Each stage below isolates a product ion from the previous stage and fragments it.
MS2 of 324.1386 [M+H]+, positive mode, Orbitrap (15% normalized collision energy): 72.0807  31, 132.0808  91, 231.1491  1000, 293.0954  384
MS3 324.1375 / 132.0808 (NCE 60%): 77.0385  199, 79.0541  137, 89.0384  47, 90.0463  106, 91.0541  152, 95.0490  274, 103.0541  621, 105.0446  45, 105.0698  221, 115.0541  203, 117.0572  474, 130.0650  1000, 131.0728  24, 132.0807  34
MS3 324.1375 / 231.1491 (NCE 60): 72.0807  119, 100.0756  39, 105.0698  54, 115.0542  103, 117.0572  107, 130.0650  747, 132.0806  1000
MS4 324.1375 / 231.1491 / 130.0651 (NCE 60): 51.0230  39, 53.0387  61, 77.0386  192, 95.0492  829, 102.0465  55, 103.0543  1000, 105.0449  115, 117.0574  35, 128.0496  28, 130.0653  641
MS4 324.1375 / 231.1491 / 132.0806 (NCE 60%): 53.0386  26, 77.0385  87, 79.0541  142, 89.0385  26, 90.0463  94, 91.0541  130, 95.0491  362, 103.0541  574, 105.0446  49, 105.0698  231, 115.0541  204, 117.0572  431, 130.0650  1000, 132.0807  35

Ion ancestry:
C15H22N3O3S+, minus C6H12N2O3S gives C9H10N+
C15H22N3O3S+, minus CH3NO2S gives C14H19N2O+, minus C5H11NO gives C9H8N+
C15H22N3O3S+, minus CH3NO2S gives C14H19N2O+, minus C5H9NO gives C9H10N+
Formula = C15H21N3O3S
Smiles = CNS(=O)(=O)N1Cc2ccccc2CC1C(=O)N1CCCC1
